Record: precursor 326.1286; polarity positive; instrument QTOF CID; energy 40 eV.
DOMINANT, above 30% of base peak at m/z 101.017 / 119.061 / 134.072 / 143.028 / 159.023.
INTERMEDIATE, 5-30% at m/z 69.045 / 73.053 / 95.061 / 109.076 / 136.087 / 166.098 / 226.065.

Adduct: [M+H]+
Candidate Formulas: C13H19N5O3S (+1.4 ppm), C13H19F4N3S (-6.9 ppm), C15H17F2N3O3 (-7.6 ppm), C10H21Cl2N7O (+8.8 ppm), C8H17F2N9OS (-9.7 ppm); 46 CHNOPSFCl formulas within 10 ppm
Formula: C13H19N5O3S
Precursor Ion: C13H20N5O3S+
Fragments: 143.028 C5H7N2OS+; 134.072 C7H8N3+; 119.061 C7H7N2+; 101.017 C3H5N2S+; 95.061 C5H7N2+
Smiles: COC1CC(c2ncc[nH]2)N(S(=O)(=O)c2cn(C)c(C)n2)C1
